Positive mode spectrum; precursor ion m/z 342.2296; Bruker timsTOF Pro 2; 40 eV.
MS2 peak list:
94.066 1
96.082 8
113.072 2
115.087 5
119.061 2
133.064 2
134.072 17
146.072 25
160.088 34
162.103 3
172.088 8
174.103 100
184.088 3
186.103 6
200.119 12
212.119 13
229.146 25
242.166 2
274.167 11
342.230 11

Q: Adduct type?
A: [M+H]+
Q: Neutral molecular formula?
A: C19H27N5O
Q: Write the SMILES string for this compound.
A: CC(NC(=O)CN1CCCN(c2nc3ccccc3[nH]2)CC1)C1CC1
Q: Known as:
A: 2-[4-(1H-1,3-benzodiazol-2-yl)-1,4-diazepan-1-yl]-N-(1-cyclopropylethyl)acetamide
